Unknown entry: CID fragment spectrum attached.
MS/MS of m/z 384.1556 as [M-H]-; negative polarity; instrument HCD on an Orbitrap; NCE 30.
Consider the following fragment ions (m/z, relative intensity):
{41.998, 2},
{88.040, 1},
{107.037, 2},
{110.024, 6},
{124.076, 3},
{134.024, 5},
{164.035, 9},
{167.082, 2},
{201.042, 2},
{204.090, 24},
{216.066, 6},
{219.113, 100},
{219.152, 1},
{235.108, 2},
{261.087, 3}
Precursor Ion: C20H22N3O5-
Diagnostic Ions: 41.998 = cyanate
Formula: C20H23N3O5
Rdbe: 11
Smiles: O=C(Nc1ccc(OC)cc1)C1CCCN1C(=O)C(C)NC(=O)c1ccco1
